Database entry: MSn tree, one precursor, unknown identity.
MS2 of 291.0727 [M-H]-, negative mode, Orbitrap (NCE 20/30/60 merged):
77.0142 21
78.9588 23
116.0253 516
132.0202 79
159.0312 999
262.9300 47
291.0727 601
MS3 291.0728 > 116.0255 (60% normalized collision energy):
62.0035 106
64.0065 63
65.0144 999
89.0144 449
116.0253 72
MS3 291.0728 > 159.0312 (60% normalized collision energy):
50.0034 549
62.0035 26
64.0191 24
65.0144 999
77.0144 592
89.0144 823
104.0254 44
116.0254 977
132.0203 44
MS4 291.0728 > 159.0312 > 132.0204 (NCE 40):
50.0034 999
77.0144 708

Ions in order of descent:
C12H11N4O5- -(C6H9NO5)-> C6H2N3-
C12H11N4O5- -(C5H8O4)-> C7H3N4O- -(CHN)-> C6H2N3O-
Q: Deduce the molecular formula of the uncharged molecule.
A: C12H12N4O5
Q: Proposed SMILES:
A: N#Cc1cn(C2OC(CO)C(O)C2O)c2nc[nH]c(=O)c12
Q: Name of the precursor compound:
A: Jaspamycin
